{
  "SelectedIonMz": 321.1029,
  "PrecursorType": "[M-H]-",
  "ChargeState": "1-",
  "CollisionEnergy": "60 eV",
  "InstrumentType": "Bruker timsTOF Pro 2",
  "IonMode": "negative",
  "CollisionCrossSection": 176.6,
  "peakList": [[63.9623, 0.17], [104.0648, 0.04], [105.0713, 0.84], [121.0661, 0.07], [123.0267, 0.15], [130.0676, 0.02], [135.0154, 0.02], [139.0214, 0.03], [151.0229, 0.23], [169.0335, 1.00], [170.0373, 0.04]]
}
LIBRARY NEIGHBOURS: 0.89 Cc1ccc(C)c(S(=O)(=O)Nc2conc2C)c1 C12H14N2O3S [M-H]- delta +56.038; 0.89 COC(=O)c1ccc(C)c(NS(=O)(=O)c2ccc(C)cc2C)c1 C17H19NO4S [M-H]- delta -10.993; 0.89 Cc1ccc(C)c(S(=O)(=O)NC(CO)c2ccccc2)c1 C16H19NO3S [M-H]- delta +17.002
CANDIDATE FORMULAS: C14H18N4O3S (+0.7 ppm), C10H22F3N2O2PS (+3.1 ppm), C10H14N10OS (+9.0 ppm); 59 CHNOPSFCl formulas within 10 ppm
FORMULA: C14H18N4O3S
SMILES: CCn1cc(NS(=O)(=O)c2ccc(C)cc2C)c(C(N)=O)n1
